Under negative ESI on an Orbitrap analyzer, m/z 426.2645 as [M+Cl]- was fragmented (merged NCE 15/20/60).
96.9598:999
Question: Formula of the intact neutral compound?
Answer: C21H37N5O2
Question: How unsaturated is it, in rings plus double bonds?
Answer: 6
